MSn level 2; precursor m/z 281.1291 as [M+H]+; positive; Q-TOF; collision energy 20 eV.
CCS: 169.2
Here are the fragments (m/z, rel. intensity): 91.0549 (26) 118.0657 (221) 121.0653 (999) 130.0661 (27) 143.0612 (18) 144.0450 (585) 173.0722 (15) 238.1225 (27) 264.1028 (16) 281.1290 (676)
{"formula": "C17H16N2O2", "diagnostic_ions": "91.0549 = benzyl/tropylium", "smiles": "COc1cccc(CNC(=O)c2ccc3cc[nH]c3c2)c1"}
